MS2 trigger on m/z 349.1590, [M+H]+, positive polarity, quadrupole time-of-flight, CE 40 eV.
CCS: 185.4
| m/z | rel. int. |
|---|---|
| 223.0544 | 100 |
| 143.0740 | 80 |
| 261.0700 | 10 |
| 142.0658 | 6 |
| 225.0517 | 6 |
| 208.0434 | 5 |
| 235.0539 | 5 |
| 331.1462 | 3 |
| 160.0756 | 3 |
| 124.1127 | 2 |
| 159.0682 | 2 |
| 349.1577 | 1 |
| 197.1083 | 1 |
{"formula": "C18H24N2O3S", "smiles": "Cc1ccc(S(=O)(=O)NCC2(C(O)C(C)C)CC2)c2cccnc12", "name": "N-{[1-(1-hydroxy-2-methylpropyl)cyclopropyl]methyl}-8-methylquinoline-5-sulfonamide"}
